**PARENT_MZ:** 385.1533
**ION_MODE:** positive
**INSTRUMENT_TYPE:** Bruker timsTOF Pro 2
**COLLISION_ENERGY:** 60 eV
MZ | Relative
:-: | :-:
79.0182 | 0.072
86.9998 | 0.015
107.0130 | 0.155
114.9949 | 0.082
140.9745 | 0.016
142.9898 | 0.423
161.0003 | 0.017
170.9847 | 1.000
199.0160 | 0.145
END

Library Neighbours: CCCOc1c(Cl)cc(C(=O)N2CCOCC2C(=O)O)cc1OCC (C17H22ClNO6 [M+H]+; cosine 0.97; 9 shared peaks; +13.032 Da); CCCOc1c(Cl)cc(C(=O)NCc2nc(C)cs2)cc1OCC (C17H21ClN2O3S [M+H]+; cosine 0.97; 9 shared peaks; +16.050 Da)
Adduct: [M+H]+
Formula: C18H25ClN2O5
Fragments: 199.0160 C9H8ClO3+, 107.0130 C6H3O2+, 79.0182 C5H3O+
Smiles: CCCOc1c(Cl)cc(C(=O)N2CCCC(O)(C(N)=O)C2)cc1OCC
